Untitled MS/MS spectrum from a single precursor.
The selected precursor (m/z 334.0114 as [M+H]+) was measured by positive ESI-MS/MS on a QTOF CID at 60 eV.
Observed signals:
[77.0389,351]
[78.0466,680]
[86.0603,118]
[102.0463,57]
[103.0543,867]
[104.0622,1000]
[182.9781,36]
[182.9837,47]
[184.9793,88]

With [M+H]+ as the ion type, we get M = 334.0114 - 1.0073 = 333.0041.
Allowing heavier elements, C12H16BrNO3S fits at +2.1 ppm (RDBE 5).
Peak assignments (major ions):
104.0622 C8H8+, loss of C4H9BrNO3S
103.0543 C8H7+, loss of C4H10BrNO3S
102.0463 C8H6+, loss of C4H11BrNO3S
86.0603 C4H8NO+, loss of C8H9BrO2S
77.0389 C6H5+, loss of C6H12BrNO3S; phenyl
Substructure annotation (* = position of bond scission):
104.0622 *c1cc(*)c(C)cc1C
103.0543 *c1cc(*)c(C)cc1C
102.0463 *c1cc(*)c(C)cc1C
86.0603 *N1CCOCC1
Which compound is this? 4-(5-bromo-2,4-dimethylbenzenesulfonyl)morpholine, C12H16BrNO3S, SMILES Cc1cc(C)c(S(=O)(=O)N2CCOCC2)cc1Br.
